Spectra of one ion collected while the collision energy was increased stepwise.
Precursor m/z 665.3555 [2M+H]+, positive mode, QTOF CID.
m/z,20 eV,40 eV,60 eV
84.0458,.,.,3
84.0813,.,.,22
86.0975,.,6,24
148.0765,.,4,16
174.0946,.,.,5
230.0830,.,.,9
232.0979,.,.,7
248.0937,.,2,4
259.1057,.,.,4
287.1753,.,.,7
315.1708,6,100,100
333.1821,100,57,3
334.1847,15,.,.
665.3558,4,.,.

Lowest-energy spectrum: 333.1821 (C18H25N2O4+) on top. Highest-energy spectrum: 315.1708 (C18H23N2O3+) on top.
Fragments: 333.1821 C18H25N2O4+, 315.1708 C18H23N2O3+, 148.0765 C9H10NO+, 86.0975 C5H12N+, 84.0813 C5H10N+
Formula: C18H24N2O4
Smiles: Cc1cc(C)c(C(=O)O)cc1NC(=O)C1CC(=O)N(CC(C)C)C1
Name: 2,4-dimethyl-5-[1-(2-methylpropyl)-5-oxopyrrolidine-3-amido]benzoic acid
